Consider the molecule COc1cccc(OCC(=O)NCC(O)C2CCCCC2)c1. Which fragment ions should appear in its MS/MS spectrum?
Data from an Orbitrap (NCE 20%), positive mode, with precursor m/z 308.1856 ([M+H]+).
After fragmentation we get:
strong (>30%): 109.101 [C8H13+] 165.055 [C9H9O3+] 182.081 [C9H12NO3+] 194.081 [C10H12NO3+] 290.176 [C17H24NO3+]
medium (5-30%): 125.060 [C7H9O2+] 126.128 [C8H16N+] 137.060 [C8H9O2+]
